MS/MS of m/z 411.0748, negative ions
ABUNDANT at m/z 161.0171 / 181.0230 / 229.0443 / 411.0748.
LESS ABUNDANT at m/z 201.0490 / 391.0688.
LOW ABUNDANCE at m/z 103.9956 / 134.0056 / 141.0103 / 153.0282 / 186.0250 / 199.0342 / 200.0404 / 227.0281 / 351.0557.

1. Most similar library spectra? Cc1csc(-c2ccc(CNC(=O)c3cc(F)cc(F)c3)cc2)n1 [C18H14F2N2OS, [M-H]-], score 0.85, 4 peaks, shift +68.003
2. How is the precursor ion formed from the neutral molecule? [M-H]-
3. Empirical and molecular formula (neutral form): C17H15F3N4O3S
4. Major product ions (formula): 229.0443 C12H9N2OS-; 181.0230 C5H4F3N2O2-; 161.0171 C5H3F2N2O2-
5. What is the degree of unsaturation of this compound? 11
6. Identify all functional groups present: amide, furan, thiophene, pyrimidine, trifluoromethyl
7. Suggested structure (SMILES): Cc1nc(-c2ccco2)nc2sc(C(=O)NCC(=O)NCC(F)(F)F)c(C)c12
8. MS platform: Bruker timsTOF Pro 2
9. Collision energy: stepped 20/40/60 eV
10. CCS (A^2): 197.0
